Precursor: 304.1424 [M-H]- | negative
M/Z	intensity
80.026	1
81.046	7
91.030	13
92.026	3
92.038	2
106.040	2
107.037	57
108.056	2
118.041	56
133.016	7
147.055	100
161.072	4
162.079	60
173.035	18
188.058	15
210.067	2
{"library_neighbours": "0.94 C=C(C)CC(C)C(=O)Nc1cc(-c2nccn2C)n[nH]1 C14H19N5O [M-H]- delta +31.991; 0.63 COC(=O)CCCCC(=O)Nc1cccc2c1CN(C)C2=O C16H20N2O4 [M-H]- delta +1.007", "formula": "C14H19N5O3", "fragments": "188.058 C8H6N5O-, 173.035 C9H5N2O2-, 162.079 C7H8N5-, 147.055 C8H7N2O-, 118.041 C6H4N3-", "groups": "ester, amide, methoxy, imidazole, pyrazole", "smiles": "c1cn(C)c(-c2cc(NC(=O)CCCCC(=O)OC)[nH]n2)n1", "name": "methyl 5-{[3-(1-methyl-1H-imidazol-2-yl)-1H-pyrazol-5-yl]carbamoyl}pentanoate", "instrument": "Bruker timsTOF Pro 2", "collision_energy": "60 eV", "ccs": "180.6"}
